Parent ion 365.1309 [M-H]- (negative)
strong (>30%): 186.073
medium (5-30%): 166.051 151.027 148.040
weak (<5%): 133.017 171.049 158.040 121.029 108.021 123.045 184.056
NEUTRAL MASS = 366.1380
CANDIDATE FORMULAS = C12H21F2N6O3P (+0.3 ppm), C21H19FN2O3 (+0.6 ppm), C15H20FN6O2P (+3.4 ppm), C20H24ClFO3 (-4.4 ppm), C17H28Cl2O4 (+4.7 ppm); 94 CHNOPSFCl formulas within 10 ppm
FORMULA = C21H19FN2O3
PRECURSOR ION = C21H18FN2O3-
FRAGMENTS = 186.073 C12H9FN-; 171.049 C11H6FN-; 166.051 C8H8NO3-; 151.027 C7H5NO3-; 148.040 C8H6NO2-; 133.017 C7H3NO2-
SMILES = COc1ccc(C(=O)N2CC=C(c3c[nH]c4cc(F)ccc34)CC2)c(O)c1
NAME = 2-[4-(6-fluoro-1H-indol-3-yl)-1,2,3,6-tetrahydropyridine-1-carbonyl]-5-methoxyphenol
INSTRUMENT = Bruker timsTOF Pro 2
COLLISION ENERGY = 40 eV
CCS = 208.9
